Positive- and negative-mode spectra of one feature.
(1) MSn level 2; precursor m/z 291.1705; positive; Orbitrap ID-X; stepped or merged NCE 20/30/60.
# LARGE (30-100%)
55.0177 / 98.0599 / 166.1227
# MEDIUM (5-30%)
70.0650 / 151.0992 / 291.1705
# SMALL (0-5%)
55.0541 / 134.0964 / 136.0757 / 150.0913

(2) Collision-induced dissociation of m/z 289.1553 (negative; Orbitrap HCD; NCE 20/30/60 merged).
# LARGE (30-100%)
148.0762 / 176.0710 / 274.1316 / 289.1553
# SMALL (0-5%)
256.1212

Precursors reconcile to 290.1632 from 291.1705 as [M+H]+; 290.1626 from 289.1553 as [M-H]-.
- What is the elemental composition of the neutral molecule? C16H22N2O3
- Annotate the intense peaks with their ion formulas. from the [M+H]+ precursor, 166.1227 C10H16NO+; 151.0992 C9H13NO+; 98.0599 C5H8NO+; 70.0650 C4H8N+; 55.0177 C3H3O+
- Please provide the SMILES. COc1cc(C)c(NC(=O)C2CCCC(=O)N2)c(C)c1C
